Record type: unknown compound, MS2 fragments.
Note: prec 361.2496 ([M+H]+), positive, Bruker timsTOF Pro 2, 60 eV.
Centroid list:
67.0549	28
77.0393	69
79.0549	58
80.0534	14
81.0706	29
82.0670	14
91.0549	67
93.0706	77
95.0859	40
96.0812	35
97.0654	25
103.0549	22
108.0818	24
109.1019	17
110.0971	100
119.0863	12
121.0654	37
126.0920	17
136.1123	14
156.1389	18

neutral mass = 360.2413
precursor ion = C21H33N2O3+
fragments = 121.0654 C8H9O+, 110.0971 C7H12N+, 96.0812 C6H10N+, 95.0859 C7H11+, 93.0706 C7H9+, 91.0549 C7H7+, 79.0549 C6H7+, 77.0393 C6H5+
diagnostic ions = 91.0549 = benzyl/tropylium; 77.0393 = phenyl
formula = C21H32N2O3
rdbe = 7
groups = urea; benzene ring; piperidine
smiles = CCCOc1cccc(CCNC(=O)N2CCCC3(CCOCC3)C2)c1
